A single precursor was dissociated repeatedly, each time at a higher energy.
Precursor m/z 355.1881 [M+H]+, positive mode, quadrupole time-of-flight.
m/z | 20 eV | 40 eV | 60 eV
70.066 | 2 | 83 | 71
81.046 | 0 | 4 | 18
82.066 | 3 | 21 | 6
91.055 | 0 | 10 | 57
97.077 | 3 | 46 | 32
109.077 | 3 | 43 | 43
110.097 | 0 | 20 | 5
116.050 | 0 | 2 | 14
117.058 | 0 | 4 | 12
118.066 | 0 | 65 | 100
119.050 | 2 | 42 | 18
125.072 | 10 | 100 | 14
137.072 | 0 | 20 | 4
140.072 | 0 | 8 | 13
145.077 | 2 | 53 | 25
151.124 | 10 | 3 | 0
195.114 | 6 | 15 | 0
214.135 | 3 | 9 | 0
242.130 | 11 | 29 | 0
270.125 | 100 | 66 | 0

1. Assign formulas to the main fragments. 195.114 C10H15N2O2+, 151.124 C9H15N2+, 145.077 C9H9N2+, 140.072 C7H10NO2+, 137.072 C7H9N2O+, 125.072 C6H9N2O+, 119.050 C8H7O+, 118.066 C8H8N+
2. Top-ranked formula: C18H22N6O2
3. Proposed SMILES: Cc1ccc(-c2nnn(CC(=O)N3CCCC3C(=O)NC3CC3)n2)cc1
